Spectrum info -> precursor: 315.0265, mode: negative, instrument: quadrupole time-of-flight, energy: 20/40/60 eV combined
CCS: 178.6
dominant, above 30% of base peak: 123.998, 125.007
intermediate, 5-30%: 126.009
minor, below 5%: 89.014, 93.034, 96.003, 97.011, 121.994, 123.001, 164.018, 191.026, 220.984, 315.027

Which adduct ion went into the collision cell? [M-H]-. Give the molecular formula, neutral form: C15H12N2O2S2. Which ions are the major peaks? 125.007 C6H5OS-; 123.998 C6H4OS-; 123.001 C5H3N2S-; 121.994 C5H2N2S-; 93.034 C6H5O-. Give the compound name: 2-{3-[(2-hydroxyphenyl)sulfanyl]-2-oxopyrrolidin-1-yl}thiophene-3-carbonitrile. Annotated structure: N#Cc1ccsc1N1CCC(Sc2ccccc2O)C1=O.
